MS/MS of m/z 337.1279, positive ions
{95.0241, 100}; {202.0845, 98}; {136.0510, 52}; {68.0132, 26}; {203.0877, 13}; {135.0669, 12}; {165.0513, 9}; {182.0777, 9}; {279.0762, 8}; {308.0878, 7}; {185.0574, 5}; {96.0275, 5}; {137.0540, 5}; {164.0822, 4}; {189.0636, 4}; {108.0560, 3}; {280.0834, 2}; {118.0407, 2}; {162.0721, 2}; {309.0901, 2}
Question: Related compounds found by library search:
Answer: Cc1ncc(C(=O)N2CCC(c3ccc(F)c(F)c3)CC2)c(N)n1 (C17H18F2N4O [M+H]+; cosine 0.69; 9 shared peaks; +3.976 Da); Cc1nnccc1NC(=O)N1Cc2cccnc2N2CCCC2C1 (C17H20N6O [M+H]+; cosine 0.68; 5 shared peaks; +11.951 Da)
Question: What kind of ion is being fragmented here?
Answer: [M+H]+
Question: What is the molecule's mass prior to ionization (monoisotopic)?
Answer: 336.1198
Question: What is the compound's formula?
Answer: C16H15F3N4O
Question: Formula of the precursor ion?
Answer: C16H16F3N4O+
Question: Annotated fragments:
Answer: 202.0845 C10H11F3N+; 182.0777 C10H10F2N+; 165.0513 C10H7F2+; 136.0510 C6H6N3O+; 135.0669 C6H7N4+
Question: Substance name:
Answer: 4-amino-2-methyl-N-{1-[3-(trifluoromethyl)phenyl]cyclopropyl}pyrimidine-5-carboxamide
Question: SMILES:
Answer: n1c(C)ncc(C(=O)NC2(c3cccc(C(F)(F)F)c3)CC2)c1N
Question: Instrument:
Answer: Bruker timsTOF Pro 2
Question: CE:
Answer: 40 eV
Question: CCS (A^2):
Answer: 178.3
